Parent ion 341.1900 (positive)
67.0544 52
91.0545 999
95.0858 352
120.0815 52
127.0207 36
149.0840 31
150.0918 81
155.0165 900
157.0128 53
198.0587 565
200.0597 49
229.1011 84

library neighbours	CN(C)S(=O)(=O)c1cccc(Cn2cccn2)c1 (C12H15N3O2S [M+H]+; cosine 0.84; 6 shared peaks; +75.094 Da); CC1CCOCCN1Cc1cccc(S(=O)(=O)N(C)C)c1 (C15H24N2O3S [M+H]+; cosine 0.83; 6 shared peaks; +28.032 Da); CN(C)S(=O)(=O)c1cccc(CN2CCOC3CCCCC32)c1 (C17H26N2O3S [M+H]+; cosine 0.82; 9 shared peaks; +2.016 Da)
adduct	[M+H]+
neutral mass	340.1821
candidate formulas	C17H26ClFN4 (-0.8 ppm), C17H28N2O3S (+1.9 ppm), C12H23F3N6O2 (-2.2 ppm), C16H33ClO3S (-3.4 ppm), C13H30ClN4O2P (+9.5 ppm); 41 CHNOPSFCl formulas within 10 ppm
formula	C17H28N2O3S
precursor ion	C17H29N2O3S+
fragments	229.1011 C10H17N2O2S+, 198.0587 C9H12NO2S+, 155.0165 C7H7O2S+, 95.0858 C7H11+, 91.0545 C7H7+
groups	alcohol; tertiary amine; sulfonamide; benzene ring
smiles	CN(Cc1cccc(S(=O)(=O)N(C)C)c1)C1(CO)CCCCC1
instrument	Bruker timsTOF Pro 2
collision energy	40 eV
ccs	184.8
